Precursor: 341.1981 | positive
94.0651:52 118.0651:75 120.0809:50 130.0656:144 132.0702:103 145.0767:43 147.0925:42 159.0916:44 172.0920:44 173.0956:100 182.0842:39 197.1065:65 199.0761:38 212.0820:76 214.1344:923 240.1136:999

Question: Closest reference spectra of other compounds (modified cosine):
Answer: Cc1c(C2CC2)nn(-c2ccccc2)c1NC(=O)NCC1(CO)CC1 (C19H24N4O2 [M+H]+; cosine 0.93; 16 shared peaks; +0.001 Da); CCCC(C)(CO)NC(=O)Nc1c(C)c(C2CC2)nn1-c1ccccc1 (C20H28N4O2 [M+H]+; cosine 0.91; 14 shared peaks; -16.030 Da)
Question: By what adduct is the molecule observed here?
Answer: [M+H]+
Question: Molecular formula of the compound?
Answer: C19H24N4O2
Question: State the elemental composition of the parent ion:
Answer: C19H25N4O2+
Question: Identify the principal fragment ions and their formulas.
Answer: 240.1136 C14H14N3O+; 214.1344 C13H16N3+; 212.0820 C12H10N3O+
Question: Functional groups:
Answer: alcohol; urea; benzene ring; pyrazole
Question: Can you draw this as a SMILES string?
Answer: O=C(NCC1(O)CCC1)Nc1c(C)c(C2CC2)nn1-c1ccccc1
Question: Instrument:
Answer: Bruker timsTOF Pro 2
Question: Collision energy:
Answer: 40 eV
Question: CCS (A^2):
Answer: 186.7
